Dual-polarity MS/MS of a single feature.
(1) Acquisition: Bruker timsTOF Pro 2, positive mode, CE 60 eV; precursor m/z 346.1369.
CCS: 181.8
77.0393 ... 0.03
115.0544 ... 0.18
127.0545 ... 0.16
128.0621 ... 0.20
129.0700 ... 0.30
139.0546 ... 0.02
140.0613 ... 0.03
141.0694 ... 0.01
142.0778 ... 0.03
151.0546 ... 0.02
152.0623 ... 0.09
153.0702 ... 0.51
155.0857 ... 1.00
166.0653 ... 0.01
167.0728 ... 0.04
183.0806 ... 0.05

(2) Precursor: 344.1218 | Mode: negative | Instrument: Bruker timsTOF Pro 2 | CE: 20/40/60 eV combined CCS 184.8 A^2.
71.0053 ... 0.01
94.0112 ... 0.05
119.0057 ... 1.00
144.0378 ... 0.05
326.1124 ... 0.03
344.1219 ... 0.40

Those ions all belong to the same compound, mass 345.1296 from 346.1369 as [M+H]+; 345.1291 from 344.1218 as [M-H]-.
{"formula": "C18H17F2N3O2", "fragments": "from the [M-H]- precursor, 144.0378 C5H4F2N3-, 119.0057 C3HF2N2O-", "smiles": "FC(F)c1nc(C(C)NC(=O)c2c(C)ccc3cc(C)ccc23)no1"}
